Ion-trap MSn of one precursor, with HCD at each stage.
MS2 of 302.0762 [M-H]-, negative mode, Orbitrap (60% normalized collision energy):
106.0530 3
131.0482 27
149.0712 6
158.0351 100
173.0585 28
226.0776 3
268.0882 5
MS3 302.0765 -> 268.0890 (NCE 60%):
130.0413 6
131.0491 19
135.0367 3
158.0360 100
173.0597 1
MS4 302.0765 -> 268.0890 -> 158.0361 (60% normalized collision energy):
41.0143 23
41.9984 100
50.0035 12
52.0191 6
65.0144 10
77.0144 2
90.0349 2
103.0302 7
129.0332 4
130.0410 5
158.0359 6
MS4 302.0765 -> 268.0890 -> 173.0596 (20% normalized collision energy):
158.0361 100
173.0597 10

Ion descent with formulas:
C15H13FN3OS- -(H2S)-> C15H11FN3O-
{"formula": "C15H14FN3OS", "smiles": "c1(F)ccc(NC(=S)Nc2ccc(NC(C)=O)cc2)cc1"}
